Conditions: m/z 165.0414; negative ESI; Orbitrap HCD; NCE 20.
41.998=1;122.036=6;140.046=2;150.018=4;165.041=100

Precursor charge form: [M-H]-
Give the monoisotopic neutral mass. 166.0491
What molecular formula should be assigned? C6H6N4O2
Fragmentation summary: 150.018 C5H2N4O2-
Neutral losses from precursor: CH3 (a methyl radical) to 150.018
Chemical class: Organoheterocyclic compounds > Imidazopyrimidines > Purines and purine derivatives
Q: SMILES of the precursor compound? Cn1c(=O)[nH]c(=O)c2[nH]cnc21
Compound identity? 3-Methylxanthine
